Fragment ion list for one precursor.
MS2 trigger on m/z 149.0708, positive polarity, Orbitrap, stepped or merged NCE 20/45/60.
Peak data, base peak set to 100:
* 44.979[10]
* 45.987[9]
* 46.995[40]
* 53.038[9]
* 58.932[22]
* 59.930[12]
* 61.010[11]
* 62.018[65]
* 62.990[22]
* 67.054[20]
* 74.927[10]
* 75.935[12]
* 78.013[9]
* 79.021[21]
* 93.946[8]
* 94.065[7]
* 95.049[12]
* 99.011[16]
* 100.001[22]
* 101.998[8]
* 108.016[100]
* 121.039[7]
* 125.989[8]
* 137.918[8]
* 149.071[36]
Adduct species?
[M+H-H2O]+
Empirical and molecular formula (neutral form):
C8H10N2O2
Structure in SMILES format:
O=C(O)c1n[nH]c2c1CCCC2
Identify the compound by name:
4,5,6,7-Tetrahydro-1H-indazole-3-carboxylic acid
